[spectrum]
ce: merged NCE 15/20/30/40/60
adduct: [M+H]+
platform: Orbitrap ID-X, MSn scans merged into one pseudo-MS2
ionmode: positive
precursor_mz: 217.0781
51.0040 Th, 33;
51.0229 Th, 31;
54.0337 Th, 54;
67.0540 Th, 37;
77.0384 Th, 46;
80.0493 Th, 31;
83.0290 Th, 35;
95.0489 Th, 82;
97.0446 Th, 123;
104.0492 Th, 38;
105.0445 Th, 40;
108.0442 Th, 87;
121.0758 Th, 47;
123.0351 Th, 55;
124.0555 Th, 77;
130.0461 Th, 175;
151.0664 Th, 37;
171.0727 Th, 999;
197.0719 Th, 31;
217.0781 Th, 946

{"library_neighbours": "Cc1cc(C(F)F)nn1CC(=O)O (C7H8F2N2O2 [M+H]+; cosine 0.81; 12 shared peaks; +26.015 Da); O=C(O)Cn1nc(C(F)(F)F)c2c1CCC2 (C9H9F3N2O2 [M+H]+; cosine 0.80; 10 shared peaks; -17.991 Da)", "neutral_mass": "216.0710", "formula": "C9H10F2N2O2", "precursor_ion": "C9H11F2N2O2+", "neutral_losses": "CH2O2 (formic acid (or H2O + CO)) to 171.0727", "smiles": "O=C(O)Cn1nc(C(F)F)c2c1CCC2"}
